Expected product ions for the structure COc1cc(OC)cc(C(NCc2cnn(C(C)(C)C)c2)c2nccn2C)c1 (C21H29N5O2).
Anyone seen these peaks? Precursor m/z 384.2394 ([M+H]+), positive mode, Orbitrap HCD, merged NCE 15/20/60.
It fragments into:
231.1129 <999>(C13H15N2O2+)  216.0892 <402>  81.0446 <353>(C4H5N2+)  137.1071 <98>(C8H13N2+)  173.0709 <91>  187.0865 <66>(C11H11N2O+)  201.0657 <64>  384.2394 <42>(C21H30N5O2+)  215.0815 <41>(C12H11N2O2+)  367.2129 <33>(C21H27N4O2+)  83.0602 <23>(C4H7N2+)  302.1868 <22>(C17H24N3O2+)
